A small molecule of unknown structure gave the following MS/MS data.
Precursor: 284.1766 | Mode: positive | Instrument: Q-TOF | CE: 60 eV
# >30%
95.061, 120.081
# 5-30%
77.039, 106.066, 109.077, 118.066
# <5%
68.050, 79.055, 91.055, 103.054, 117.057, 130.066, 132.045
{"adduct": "[M+H]+", "fragments": "120.081 C8H10N+, 106.066 C7H8N+, 95.061 C5H7N2+", "diagnostic_ions": "91.055 = benzyl/tropylium, 77.039 = phenyl", "formula": "C17H21N3O", "smiles": "CC1CCc2ccccc2N1C(=O)CCc1cnn(C)c1"}
